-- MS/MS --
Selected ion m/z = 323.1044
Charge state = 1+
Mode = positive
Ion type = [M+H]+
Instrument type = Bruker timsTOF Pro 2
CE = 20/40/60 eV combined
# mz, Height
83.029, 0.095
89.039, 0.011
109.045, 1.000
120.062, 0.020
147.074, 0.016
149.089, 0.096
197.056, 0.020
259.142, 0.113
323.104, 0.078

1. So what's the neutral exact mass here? 322.0963
2. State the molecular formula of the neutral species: C13H17F3N2O2S
3. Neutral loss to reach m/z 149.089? C7H7FO2S
4. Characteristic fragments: 109.045 = fluorobenzyl
5. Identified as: 1-(2,2-difluoroethyl)-4-[(3-fluorophenyl)methanesulfonyl]piperazine
6. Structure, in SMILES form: O=S(=O)(Cc1cccc(F)c1)N1CCN(CC(F)F)CC1
